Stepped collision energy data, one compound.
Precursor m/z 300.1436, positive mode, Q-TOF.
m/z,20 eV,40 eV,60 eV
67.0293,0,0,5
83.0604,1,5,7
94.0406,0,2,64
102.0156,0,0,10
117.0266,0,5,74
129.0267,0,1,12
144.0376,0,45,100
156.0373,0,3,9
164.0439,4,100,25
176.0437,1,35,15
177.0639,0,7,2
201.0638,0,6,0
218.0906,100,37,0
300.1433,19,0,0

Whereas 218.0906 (C9H11F3N3+) is the most intense fragment under gentle conditions, 144.0376 (C5H4F2N3+) prevails under harsh ones.
{"adduct": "[M+H]+", "fragments": "218.0906 C9H11F3N3+, 176.0437 C6H5F3N3+, 164.0439 C5H5F3N3+, 144.0376 C5H4F2N3+, 129.0267 C5H3F2N2+, 94.0406 C4H4N3+", "formula": "C13H16F3N5", "smiles": "Cc1cnn(C(C)C(C)Nc2nccc(C(F)(F)F)n2)c1"}
